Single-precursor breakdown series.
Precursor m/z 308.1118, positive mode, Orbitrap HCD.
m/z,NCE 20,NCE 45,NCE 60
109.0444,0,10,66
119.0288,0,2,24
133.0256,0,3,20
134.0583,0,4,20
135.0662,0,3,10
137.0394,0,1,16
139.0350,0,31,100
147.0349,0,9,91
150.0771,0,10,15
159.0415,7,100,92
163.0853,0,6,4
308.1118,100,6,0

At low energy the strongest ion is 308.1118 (C14H13F3N5+), but at high energy 139.0350 (C8H5F2+) outgrows it.
How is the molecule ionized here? [M+H]+. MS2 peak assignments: 159.0415 C8H6F3+; 150.0771 C6H8N5+; 139.0350 C8H5F2+; 134.0583 C6H6N4+; 133.0256 C6H4F3+; 119.0288 C8H4F+; 109.0444 C7H6F+. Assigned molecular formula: C14H12F3N5. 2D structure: Cn1ncc2c(NCCc3ccc(F)c(F)c3F)ncnc21.
